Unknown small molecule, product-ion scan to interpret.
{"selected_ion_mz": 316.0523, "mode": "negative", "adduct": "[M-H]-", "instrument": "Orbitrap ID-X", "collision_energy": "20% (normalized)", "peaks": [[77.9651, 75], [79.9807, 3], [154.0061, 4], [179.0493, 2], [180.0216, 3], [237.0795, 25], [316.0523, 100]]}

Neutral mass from [M-H]-: 316.0523 + 1.0073 = 317.0596 Da.
Mass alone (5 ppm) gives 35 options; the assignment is C12H16ClN3O3S, error -1.6 ppm, RDBE 6.
The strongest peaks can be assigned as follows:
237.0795 C12H14ClN2O-, loss of HNO2S
180.0216 C9H7ClNO-, loss of C3H8N2O2S
154.0061 C7H5ClNO-, loss of C5H10N2O2S
77.9651 NO2S-, loss of C12H15ClN2O
Each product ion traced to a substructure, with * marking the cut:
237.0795 *N1CCCN(C(=O)c2ccc(Cl)cc2)CC1
154.0061 *N(*)C(=O)c1ccc(Cl)cc1
77.9651 *S(N)(=O)=O
The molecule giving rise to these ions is C1CCN(C(=O)c2ccc(Cl)cc2)CCN1S(N)(=O)=O (C12H16ClN3O3S).
